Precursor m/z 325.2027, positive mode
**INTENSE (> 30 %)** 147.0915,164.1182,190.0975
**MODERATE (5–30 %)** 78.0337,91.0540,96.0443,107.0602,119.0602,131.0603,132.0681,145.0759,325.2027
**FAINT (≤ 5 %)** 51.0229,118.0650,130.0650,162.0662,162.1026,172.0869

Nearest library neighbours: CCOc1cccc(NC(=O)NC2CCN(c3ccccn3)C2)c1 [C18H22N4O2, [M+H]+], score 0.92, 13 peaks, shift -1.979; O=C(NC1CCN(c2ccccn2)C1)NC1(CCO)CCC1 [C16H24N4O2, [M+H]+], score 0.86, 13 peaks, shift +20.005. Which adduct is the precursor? [M+H]+. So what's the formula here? C19H24N4O. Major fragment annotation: 190.0975 C10H12N3O+, 164.1182 C9H14N3+, 147.0915 C9H11N2+, 119.0602 C7H7N2+, 96.0443 C5H6NO+. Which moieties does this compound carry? urea; benzene ring; pyridine; pyrrolidine. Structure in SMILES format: O=C(NCCCc1ccccc1)NC1CCN(c2ccccn2)C1. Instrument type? Orbitrap ID-X, MSn scans merged into one pseudo-MS2. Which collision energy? stepped or merged NCE 20/30/40/60.
